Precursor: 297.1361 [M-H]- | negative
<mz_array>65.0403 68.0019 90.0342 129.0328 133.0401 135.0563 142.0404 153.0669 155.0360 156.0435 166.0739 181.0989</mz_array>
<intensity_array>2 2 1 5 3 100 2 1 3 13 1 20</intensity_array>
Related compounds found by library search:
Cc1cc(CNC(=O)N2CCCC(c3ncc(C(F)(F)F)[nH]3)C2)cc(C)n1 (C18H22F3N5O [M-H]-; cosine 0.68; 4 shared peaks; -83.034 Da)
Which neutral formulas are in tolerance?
C13H27FO2S2 (-0.9 ppm), C16H18N4O2 (+1.3 ppm), C11H19ClN8 (+4.2 ppm), C8H23ClN8S (-7.1 ppm); 28 CHNOPSFCl formulas within 10 ppm
Formula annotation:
C16H18N4O2
Rings/DBs:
10
Annotated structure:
CCOC1(c2nc(-c3nccc4[nH]ccc34)no2)CCCC1
Which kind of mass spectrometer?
Bruker timsTOF Pro 2
CE:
60 eV
CCS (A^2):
177.3
